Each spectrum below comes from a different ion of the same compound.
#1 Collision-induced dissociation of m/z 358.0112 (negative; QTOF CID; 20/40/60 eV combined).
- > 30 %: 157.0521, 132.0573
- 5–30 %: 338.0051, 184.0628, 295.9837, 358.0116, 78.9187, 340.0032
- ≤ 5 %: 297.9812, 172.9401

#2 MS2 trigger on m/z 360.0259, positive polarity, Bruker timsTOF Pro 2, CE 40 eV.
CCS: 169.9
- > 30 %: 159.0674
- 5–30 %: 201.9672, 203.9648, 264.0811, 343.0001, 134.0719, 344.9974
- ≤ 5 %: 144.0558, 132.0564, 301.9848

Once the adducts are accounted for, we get 359.0185 from 358.0112 as [M-H]-; 359.0186 from 360.0259 as [M+H]+.
Composition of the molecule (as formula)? C15H11BrFN5. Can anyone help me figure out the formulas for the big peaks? from the [M+H]+ precursor, 343.0001 C15H9BrFN4+; 264.0811 C15H9FN4+; 201.9672 C7H6BrFN+; 159.0674 C8H7N4+; 144.0558 C8H6N3+. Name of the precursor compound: 13-(4-bromo-2-fluorophenyl)-1,8,10,12-tetraazatricyclo[7.4.0.0,2,7]trideca-2,4,6,8,10-pentaen-11-amine. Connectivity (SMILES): NC1=Nc2nc3ccccc3n2C(c2ccc(Br)cc2F)N1.
